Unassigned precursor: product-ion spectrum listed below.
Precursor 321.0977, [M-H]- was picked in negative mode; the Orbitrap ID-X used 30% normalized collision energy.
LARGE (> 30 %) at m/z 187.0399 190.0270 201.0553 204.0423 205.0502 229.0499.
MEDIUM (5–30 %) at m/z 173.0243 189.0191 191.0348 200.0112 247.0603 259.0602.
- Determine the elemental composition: C16H18O7
- Structure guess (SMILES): CC1OC(CCO)CC2(O)C(=O)c3cccc(O)c3C(=O)C12O
